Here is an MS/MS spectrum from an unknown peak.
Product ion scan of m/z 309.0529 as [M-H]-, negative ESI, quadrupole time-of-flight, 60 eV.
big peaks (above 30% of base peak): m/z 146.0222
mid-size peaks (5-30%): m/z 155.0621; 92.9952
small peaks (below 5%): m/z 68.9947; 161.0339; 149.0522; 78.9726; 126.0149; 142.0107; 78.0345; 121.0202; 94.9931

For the [M-H]- case the neutral comes to 309.0529 + 1.0073 = 310.0602 Da.
Mass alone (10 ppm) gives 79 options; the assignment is C11H13F3N2O3S, error +0.9 ppm, RDBE 5.
Reading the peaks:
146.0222 C6H3F3N-, loss of C5H9NO3S
126.0149 C6H2F2N-, loss of C5H10FNO3S
78.9726 HNO2S-, loss of C11H11F3NO
68.9947 CF3-, loss of C10H12N2O3S
Record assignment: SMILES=O=S(=O)(NCC1CCCO1)c1cccnc1C(F)(F)F; formula=C11H13F3N2O3S
